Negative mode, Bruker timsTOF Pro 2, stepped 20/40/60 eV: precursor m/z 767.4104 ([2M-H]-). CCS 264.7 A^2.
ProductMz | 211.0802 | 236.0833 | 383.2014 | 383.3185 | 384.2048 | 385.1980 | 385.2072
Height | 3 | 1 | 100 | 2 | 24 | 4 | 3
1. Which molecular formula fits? C19H32N2O4S
2. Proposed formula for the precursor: C38H63N4O8S2-
3. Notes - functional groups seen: amide, alcohol, sulfonamide, benzene ring
4. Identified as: (2S)-N-(2-hydroxyethyl)-4-methyl-2-(2,3,4,5,6-pentamethylbenzenesulfonamido)pentanamide
5. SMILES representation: N(C(CC(C)C)C(=O)NCCO)S(=O)(=O)c1c(C)c(C)c(C)c(C)c1C
